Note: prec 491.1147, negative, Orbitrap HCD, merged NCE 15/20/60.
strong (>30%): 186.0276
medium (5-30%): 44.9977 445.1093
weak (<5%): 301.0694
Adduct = [M+HCOO]-
Formula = C22H15F5N4O
Groups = amide, benzene ring, pyridine, imidazole, trifluoromethyl, aryl fluoride
Smiles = O=C(NCc1ccc(F)cc1F)c1ccc(Cn2c(C(F)(F)F)nc3cccnc32)cc1
Name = N-[(2,4-DIFLUOROPHENYL)METHYL]-4-{[2-(TRIFLUOROMETHYL)-3H-IMIDAZO[4,5-B]PYRIDIN-3-YL]METHYL}BENZAMIDE
